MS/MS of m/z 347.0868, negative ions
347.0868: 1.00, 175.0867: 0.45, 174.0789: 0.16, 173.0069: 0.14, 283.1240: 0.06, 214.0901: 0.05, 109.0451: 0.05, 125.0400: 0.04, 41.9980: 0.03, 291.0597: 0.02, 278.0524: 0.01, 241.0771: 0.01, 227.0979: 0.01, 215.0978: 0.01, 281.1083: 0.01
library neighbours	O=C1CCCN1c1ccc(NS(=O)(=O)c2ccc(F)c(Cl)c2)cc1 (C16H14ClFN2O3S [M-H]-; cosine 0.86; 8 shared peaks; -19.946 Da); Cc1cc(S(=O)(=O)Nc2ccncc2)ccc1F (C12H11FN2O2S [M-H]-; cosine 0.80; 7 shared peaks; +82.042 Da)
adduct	[M-H]-
candidate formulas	C17H17FN2O3S (-0.9 ppm), C12H18ClFN6OS (+1.6 ppm), C12H12F4N6O2 (-4.9 ppm); 55 CHNOPSFCl formulas within 5 ppm
formula	C17H17FN2O3S
fragments	175.0867 C10H11N2O-; 174.0789 C10H10N2O-; 109.0451 C7H6F-
diagnostic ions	41.9980 = cyanate
smiles	c1(C)cc(S(=O)(=O)Nc2ccc(N3CCCC3=O)cc2)ccc1F
instrument	Orbitrap ID-X
collision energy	NCE 20/60 merged
